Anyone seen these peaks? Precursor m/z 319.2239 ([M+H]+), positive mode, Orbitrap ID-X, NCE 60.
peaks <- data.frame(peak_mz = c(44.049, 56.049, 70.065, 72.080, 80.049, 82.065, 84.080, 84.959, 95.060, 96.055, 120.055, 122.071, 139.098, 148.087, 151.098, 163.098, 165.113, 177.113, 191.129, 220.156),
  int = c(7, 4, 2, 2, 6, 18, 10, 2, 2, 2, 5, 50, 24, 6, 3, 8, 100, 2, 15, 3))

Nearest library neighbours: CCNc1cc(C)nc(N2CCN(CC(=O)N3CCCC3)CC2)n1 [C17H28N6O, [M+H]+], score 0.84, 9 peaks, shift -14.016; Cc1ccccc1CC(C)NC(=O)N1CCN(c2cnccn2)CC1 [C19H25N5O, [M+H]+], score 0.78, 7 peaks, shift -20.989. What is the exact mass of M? 318.2168. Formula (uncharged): C16H26N6O. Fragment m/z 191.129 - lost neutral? C6H12N2O. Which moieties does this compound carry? amide; tertiary amine; piperazine; pyrrolidine. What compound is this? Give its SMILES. CN(C)c1ccc(N2CCN(CC(=O)N3CCCC3)CC2)nn1.
